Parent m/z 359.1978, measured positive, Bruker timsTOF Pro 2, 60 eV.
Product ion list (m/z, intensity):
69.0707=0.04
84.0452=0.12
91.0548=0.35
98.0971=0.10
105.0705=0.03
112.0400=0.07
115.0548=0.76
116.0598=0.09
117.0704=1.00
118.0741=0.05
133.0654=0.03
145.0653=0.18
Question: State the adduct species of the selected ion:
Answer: [M+H]+
Question: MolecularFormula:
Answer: C20H26N2O4
Question: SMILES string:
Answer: O=C(O)C(CNC(=O)C1CC(=O)N(C2CCCC2)C1)Cc1ccccc1
